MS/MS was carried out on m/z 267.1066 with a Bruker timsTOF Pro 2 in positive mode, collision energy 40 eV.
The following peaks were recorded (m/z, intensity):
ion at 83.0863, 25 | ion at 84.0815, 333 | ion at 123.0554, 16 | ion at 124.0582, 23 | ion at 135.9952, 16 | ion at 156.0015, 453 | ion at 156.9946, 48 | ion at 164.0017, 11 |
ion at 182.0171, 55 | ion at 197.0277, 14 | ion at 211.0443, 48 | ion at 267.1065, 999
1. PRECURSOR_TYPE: [M+H-H2O]+
2. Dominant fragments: 211.0443 C10H9ClFN2+, 182.0171 C9H6ClFN+, 156.0015 C7H4ClFN+, 84.0815 C5H10N+
3. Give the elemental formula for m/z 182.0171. C9H6ClFN+
4. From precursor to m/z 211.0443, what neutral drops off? C4H8
5. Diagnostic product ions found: 84.0815 = tetrahydropyridinium (piperidine type)
6. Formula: C14H18ClFN2O
7. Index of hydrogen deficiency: 6
8. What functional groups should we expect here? amide, primary amine, benzene ring, piperidine, aryl fluoride, aryl chloride
9. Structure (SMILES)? NCCC1CCCCN1C(=O)c1cccc(F)c1Cl
